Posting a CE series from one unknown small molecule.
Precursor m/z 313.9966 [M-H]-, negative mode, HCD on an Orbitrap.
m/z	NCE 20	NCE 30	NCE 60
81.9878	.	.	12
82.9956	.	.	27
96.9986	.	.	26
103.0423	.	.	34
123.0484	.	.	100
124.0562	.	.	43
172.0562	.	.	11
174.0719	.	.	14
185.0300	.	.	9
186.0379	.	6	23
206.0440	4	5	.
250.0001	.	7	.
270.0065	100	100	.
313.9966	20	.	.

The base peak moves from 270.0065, C11H9FNO2S2-, at the lowest energy to 123.0484, C7H6FN-, at the highest.
Question: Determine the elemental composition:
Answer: C12H10FNO4S2
Question: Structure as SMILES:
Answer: Cc1ccc(F)c(NS(=O)(=O)c2ccsc2)c1C(=O)O
